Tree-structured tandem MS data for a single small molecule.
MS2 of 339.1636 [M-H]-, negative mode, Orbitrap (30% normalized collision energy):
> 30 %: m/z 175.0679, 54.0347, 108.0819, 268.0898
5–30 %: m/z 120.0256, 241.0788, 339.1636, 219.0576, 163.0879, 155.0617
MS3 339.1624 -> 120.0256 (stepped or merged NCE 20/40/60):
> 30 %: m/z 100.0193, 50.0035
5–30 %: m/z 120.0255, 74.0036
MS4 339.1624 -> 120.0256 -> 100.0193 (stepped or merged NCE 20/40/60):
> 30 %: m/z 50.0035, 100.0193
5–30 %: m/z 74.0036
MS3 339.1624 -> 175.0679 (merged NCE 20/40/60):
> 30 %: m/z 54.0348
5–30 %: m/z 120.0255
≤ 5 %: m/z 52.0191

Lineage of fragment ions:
C19H20FN4O- -(C9H12N2O)-> C10H8FN2-
1. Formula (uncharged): C19H21FN4O
2. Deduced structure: Cn1nc(-c2ccc(F)cc2)cc1C(=O)NCC#CCN1CCCC1
